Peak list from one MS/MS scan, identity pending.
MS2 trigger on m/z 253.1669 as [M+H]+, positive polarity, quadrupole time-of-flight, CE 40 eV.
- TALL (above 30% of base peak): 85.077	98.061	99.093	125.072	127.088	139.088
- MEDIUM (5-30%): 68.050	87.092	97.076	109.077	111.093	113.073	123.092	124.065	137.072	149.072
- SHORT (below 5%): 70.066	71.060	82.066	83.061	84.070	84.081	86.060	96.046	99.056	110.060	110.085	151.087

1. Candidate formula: C12H20N4O2
2. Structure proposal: Cc1nn(C)c(C)c1OCC(=O)N1CCNCC1
